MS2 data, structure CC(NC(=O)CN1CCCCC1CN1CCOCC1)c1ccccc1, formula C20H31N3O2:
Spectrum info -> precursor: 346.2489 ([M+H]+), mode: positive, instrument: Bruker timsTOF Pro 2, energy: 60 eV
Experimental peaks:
S [over 30%]:
105.0700 [C8H9+]; 110.0966 [C7H12N+]
M [5 to 30%]:
77.0386 [C6H5+]; 79.0542 [C6H7+]; 81.0698 [C6H9+]; 98.0966 [C6H12N+]; 103.0546 [C8H7+]; 126.0913 [C7H12NO+]
CCS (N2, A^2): 182.5
